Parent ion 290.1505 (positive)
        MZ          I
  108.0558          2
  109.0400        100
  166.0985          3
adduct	[M+H]+
formula	C15H19N3O3
fragments	109.0400 C5H5N2O+
smiles	COc1ccc(OC(C)CNC(=O)c2cc(C)n[nH]2)cc1
instrument	Bruker timsTOF Pro 2
collision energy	40 eV
ccs	171.1
